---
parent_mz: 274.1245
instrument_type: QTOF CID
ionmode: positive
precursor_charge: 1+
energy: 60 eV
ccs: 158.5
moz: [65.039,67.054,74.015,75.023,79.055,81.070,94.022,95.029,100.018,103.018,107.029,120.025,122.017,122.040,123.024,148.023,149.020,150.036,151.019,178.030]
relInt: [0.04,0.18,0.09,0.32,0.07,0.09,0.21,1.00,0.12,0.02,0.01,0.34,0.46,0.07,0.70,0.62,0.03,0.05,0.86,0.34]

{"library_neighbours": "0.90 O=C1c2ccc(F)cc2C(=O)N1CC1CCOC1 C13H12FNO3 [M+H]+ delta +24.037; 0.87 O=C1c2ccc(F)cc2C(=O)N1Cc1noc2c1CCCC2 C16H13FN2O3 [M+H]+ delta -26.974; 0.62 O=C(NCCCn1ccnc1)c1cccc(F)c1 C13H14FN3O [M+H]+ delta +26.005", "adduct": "[M+H-H2O]+", "candidate_formulas": "C16H18FNO3 (+2.5 ppm), C11H19ClFN5O (+5.4 ppm), C10H19FN5O2P (+6.0 ppm); 23 CHNOPSFCl formulas within 10 ppm", "formula": "C16H18FNO3", "groups": "imide; alcohol; benzene ring; aryl fluoride", "smiles": "O=C1c2ccc(F)cc2C(=O)N1CC(O)CC1CCCC1", "name": "2-(3-cyclopentyl-2-hydroxypropyl)-5-fluoro-2,3-dihydro-1H-isoindole-1,3-dione"}
